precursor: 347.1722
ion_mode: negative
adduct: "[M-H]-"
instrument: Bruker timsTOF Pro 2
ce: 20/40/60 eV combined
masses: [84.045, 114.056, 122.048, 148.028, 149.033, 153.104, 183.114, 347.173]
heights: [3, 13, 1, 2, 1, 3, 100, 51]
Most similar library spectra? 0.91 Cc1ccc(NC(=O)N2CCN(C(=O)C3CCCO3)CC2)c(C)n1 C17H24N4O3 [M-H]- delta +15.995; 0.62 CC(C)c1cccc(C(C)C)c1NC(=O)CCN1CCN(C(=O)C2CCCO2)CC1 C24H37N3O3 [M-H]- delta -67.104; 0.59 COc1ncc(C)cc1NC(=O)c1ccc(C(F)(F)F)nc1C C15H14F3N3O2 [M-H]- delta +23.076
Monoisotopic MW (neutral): 348.1798
Q: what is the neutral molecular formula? C17H24N4O4
Mass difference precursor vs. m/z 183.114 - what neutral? C8H8N2O2
What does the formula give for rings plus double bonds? 8
Functional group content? amide, methoxy, urea, pyridine, piperazine
Can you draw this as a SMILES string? C1CN(C(=O)Nc2cc(C)cnc2OC)CCN1C(=O)C1CCCO1
